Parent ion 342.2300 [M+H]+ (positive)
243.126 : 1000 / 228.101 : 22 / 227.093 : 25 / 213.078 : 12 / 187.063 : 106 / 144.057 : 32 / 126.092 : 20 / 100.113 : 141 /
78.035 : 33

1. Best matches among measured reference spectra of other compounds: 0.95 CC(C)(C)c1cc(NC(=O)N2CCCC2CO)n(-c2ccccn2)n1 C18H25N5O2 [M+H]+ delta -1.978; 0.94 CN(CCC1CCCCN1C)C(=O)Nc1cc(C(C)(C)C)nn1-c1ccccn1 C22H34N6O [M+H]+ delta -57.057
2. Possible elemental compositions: C13H29F2N5O3 (-3.3 ppm), C19H27N5O (+3.4 ppm), C16H33F2NO2S (+8.0 ppm); 17 CHNOPSFCl formulas within 10 ppm
3. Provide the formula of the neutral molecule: C19H27N5O
4. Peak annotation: 243.126 C13H15N4O+, 187.063 C9H7N4O+, 144.057 C8H6N3+, 100.113 C6H14N+, 78.035 C5H4N+
5. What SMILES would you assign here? CC1CCCCN1C(=O)Nc1cc(C(C)(C)C)nn1-c1ccccn1
6. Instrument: Bruker timsTOF Pro 2
7. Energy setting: stepped 20/40/60 eV
8. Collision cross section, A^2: 191.3
